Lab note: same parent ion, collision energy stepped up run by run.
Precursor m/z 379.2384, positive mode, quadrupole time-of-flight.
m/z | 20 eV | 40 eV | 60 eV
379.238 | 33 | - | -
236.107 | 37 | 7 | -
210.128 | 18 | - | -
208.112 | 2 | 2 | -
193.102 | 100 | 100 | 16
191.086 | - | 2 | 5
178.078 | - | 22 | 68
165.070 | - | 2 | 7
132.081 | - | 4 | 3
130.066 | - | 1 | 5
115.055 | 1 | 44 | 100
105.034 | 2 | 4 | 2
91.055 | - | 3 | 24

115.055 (C9H7+) becomes the base peak at high energy, while 193.102 (C15H13+) holds that role at low energy.
1. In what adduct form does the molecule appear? [M+H]+
2. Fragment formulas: 236.107 C16H14NO+; 210.128 C15H16N+; 193.102 C15H13+; 178.078 C14H10+; 115.055 C9H7+; 91.055 C7H7+
3. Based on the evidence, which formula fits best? C24H30N2O2
4. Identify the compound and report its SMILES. CC1CC(CCNC(=O)N2Cc3ccccc3CC2c2ccccc2)CCO1
